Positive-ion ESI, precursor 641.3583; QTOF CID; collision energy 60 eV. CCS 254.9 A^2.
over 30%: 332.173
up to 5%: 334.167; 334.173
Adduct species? [2M+Na]+
Candidate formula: C19H23N3O
Identify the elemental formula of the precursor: C38H46N6NaO2+
Fragment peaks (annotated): 332.173 C19H23N3NaO+
Double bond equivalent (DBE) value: 10
